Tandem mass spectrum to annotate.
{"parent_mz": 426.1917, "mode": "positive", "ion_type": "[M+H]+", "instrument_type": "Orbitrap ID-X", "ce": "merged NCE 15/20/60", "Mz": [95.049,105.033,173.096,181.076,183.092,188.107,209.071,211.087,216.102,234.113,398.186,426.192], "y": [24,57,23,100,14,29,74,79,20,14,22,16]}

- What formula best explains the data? C25H23N5O2
- Compound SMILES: O=C(c1ccccc1)C1CCN(C(=O)c2nnn(-c3ccccc3)c2-n2cccc2)CC1
